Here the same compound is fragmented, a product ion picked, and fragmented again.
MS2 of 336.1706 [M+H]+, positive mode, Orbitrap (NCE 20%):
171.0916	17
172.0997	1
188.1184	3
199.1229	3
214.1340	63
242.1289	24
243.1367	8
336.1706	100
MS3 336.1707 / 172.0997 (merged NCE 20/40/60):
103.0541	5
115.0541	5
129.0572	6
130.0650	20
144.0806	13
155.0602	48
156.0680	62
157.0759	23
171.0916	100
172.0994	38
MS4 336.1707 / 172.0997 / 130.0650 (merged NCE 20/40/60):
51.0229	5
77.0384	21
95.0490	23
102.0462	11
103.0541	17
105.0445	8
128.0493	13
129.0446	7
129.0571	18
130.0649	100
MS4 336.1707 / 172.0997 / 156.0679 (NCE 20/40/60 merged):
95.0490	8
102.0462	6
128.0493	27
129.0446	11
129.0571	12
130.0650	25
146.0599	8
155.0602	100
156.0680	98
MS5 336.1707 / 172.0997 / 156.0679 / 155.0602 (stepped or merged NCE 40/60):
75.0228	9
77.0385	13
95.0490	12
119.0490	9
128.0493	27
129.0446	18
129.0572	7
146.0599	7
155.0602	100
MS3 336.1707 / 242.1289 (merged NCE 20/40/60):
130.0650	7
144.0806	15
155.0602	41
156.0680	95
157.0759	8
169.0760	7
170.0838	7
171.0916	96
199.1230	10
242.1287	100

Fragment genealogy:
C20H22N3O2+, minus C9H10NO2 gives C11H12N2+, minus C2H4N gives C9H8N+
C20H22N3O2+, minus C9H10NO2 gives C11H12N2+, minus CH4 gives C10H8N2+, minus H gives C10H7N2+
C20H22N3O2+, minus C6H6O gives C14H16N3O+
- What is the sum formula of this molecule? C20H21N3O2
- Inferred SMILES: Cc1c(C=NNC(=O)C(C)Oc2ccccc2)c2ccccc2n1C
